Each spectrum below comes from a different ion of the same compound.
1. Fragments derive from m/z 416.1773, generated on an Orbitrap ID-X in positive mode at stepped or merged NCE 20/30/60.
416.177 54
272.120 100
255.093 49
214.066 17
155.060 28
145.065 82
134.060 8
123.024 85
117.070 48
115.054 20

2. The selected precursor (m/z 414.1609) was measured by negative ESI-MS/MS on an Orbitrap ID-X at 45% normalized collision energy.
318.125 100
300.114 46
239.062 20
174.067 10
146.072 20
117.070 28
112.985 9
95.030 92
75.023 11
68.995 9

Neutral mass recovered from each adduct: 415.1700 from 416.1773 as [M+H]+, 415.1682 from 414.1609 as [M-H]-.
Q: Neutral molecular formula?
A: C25H22FN3O2
Q: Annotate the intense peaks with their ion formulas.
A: from the [M+H]+ precursor, 272.120 C15H15FN3O+; 255.093 C15H12FN2O+; 145.065 C10H9O+; 123.024 C7H4FO+; 117.070 C9H9+
Q: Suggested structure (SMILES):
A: CC(=NNC(=O)C1CC1c1ccccc1)c1cccc(NC(=O)c2ccccc2F)c1
